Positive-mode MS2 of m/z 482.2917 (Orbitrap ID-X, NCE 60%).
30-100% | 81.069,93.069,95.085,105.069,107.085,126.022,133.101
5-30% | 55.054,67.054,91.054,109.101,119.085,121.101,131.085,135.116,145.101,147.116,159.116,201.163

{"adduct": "[M+H-H2O]+", "neutral_mass": "499.2968", "formula": "C26H45NO6S", "rdbe": "5", "class": "Bile acids, alcohols and derivatives", "np_class": "Terpenoids > Steroids", "smiles": "CC(CCC(=O)NCCS(=O)(=O)O)C1CCC2C3C(O)CC4CC(O)CCC4(C)C3CCC12C", "main_genus": "Homo"}
